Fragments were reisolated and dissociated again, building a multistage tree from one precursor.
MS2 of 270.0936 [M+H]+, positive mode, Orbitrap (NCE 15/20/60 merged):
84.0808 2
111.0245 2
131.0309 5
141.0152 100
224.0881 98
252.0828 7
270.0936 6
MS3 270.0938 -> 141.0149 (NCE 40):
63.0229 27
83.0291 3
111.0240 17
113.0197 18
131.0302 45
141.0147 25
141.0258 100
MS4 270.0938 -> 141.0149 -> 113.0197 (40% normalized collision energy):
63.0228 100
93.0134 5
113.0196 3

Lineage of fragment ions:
C13H14F2NO3+ -(C6H11NO2)-> C7H3F2O+ -(CO)-> C6H3F2+
Determine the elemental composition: C13H13F2NO3
Any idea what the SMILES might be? C(=O)(O)C1(NC(=O)c2cc(F)ccc2F)CCCC1
